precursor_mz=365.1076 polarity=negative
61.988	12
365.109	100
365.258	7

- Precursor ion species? [M+HCOO]-
- Monoisotopic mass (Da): 320.1096
- Suggest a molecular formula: C18H16N4S
- Which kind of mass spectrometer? Orbitrap ID-X
- Which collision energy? NCE 15%
